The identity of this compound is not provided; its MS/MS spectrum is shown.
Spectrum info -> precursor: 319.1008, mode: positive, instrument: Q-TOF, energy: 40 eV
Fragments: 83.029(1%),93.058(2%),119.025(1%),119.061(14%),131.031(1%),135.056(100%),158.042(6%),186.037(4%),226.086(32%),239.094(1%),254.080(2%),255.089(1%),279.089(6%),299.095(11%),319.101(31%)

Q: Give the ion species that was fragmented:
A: [M+H]+
Q: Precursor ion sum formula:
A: C15H13F2N4O2+
Q: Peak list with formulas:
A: 299.095 C15H12FN4O2+, 279.089 C15H11N4O2+, 158.042 C7H6F2NO+
Q: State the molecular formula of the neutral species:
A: C15H12F2N4O2
Q: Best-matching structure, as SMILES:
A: Cc1ccc(-c2noc(-c3ccnc(OCC(F)F)c3)n2)cn1
Q: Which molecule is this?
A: 5-{5-[2-(2,2-difluoroethoxy)pyridin-4-yl]-1,2,4-oxadiazol-3-yl}-2-methylpyridine
